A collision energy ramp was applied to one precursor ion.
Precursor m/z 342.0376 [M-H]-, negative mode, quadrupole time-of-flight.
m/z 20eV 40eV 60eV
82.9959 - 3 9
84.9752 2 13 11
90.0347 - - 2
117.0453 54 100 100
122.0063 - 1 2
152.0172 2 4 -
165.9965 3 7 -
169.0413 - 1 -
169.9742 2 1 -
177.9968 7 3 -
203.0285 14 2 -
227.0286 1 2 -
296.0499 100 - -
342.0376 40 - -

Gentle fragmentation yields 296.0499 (C15H10N3O2S-) as the main ion, while stronger fragmentation makes 117.0453 (C7H5N2-) the main ion.
1. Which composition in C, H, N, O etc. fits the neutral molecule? C16H13N3O2S2
2. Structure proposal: N#Cc1ccc(NC(=O)C2CSCN2C(=O)c2ccsc2)cc1
3. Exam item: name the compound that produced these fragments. N-(4-cyanophenyl)-3-(thiophene-3-carbonyl)-1,3-thiazolidine-4-carboxamide
